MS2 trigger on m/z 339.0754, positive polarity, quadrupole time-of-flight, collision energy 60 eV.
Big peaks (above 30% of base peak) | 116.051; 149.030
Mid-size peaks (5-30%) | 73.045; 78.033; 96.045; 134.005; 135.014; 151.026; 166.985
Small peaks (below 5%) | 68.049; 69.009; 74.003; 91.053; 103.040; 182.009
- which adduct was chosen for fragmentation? [M+H]+
- Assign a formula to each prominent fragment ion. 116.051 C5H7FNO+, 96.045 C5H6NO+, 78.033 C5H4N+, 73.045 C4H6F+, 68.049 C4H6N+
- So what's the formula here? C14H15FN4OS2
- What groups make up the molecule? urea; thioether; benzene ring; pyrrolidine
- What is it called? (3S)-3-fluoro-N-{3-[4-(methylsulfanyl)phenyl]-1,2,4-thiadiazol-5-yl}pyrrolidine-1-carboxamide
- Propose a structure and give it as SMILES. CSc1ccc(-c2nsc(NC(=O)N3CCC(F)C3)n2)cc1
